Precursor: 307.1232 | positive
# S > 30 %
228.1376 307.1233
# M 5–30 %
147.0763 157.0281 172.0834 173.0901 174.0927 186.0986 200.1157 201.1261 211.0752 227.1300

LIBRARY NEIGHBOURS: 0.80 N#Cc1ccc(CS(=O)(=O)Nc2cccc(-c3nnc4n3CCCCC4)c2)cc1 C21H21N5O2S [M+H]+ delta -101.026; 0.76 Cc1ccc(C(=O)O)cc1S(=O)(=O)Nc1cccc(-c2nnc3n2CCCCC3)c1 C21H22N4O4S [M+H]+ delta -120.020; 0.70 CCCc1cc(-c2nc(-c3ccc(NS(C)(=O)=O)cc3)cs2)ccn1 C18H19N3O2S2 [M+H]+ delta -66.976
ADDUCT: [M+H]+
CANDIDATE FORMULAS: C14H24ClO3P (+2.5 ppm), C14H18N4O2S (+2.9 ppm), C21H19Cl (-5.2 ppm); 43 CHNOPSFCl formulas within 10 ppm
FORMULA: C14H18N4O2S
PRECURSOR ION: C14H19N4O2S+
SMILES: C1CCCn2c(nnc2-c2cccc(NS(C)(=O)=O)c2)C1
INSTRUMENT: Bruker timsTOF Pro 2
COLLISION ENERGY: stepped 20/40/60 eV
CCS: 170.8
